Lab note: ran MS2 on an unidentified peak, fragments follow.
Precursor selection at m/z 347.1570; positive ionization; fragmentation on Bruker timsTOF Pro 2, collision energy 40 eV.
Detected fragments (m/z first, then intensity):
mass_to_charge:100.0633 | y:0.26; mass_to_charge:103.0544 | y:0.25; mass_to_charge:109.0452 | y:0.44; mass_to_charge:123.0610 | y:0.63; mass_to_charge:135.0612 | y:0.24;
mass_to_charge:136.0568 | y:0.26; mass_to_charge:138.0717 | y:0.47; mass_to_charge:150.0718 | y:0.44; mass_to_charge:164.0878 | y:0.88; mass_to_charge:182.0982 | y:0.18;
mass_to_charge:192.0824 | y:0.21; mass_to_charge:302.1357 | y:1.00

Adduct [M+H]+ -> M = 347.1570 - 1.0073 = 346.1497 Da
Of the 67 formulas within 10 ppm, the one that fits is C19H20F2N2O2 (+1.3 ppm, RDBE 10).
Can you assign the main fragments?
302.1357 C18H18F2NO+, loss of formamide (or NH3 + CO) (CH3NO)
150.0718 C9H9FN+, loss of C10H12FNO2
138.0717 C8H9FN+, loss of C11H12FNO2
123.0610 C8H8F+, loss of C11H13FN2O2
109.0452 C7H6F+, loss of C12H15FN2O2; fluorobenzyl
103.0544 C8H7+, loss of C11H14F2N2O2
100.0633 C4H8N2O+, loss of C15H13F2O
Substructure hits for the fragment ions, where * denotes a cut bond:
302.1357 *C(Cc1ccc(F)cc1)N1CCOC(c2cccc(F)c2)C1
109.0452 *Cc1ccc(F)cc1
Spectrum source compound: NC(=O)C(Cc1ccc(F)cc1)N1CCOC(c2cccc(F)c2)C1, C19H20F2N2O2.
